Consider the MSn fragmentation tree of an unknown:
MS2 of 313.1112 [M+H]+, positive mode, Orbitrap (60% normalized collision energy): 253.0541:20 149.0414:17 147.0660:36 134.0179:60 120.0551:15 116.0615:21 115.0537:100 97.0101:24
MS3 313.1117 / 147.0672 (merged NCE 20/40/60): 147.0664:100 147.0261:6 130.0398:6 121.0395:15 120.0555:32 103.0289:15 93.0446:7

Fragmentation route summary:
C16H17N4OS+, minus C9H10OS gives C7H7N4+
Question: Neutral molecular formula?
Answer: C16H16N4OS
Question: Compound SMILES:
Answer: OC(CNc1ncnc2ncccc12)(c1cccs1)C1CC1
